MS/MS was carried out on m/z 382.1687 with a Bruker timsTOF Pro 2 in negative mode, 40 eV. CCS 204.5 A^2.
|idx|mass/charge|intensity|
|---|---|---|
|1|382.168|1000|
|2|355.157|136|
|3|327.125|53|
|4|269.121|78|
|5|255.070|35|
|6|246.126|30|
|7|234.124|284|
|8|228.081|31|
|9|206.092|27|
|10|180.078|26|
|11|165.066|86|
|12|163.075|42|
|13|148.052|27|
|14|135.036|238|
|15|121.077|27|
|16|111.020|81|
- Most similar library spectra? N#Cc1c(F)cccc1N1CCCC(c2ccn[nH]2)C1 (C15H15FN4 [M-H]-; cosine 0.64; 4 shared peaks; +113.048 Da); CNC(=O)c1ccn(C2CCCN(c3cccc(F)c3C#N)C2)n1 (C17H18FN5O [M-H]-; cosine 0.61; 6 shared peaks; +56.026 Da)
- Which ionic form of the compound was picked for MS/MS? [M-H]-
- What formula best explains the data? C20H22FN5O2
- Substructures: amide; aniline nitrogen; nitrile; benzene ring; piperidine; morpholine; pyrazole
- What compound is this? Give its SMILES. N#Cc1c(F)cccc1N1CCCC(c2n[nH]cc2C(=O)N2CCOCC2)C1
